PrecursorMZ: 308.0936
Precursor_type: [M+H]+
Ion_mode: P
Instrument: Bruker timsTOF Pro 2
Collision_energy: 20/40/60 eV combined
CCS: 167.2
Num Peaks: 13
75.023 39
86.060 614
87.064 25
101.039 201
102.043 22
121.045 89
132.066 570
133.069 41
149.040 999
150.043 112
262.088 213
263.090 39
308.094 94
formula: C15H14FNO5
fragments: 149.040 C9H6FO+, 132.066 C5H10NO3+, 86.060 C4H8NO+
smiles: o1cc(CC(=O)N2CCOCC2C(=O)O)c2ccc(F)cc12
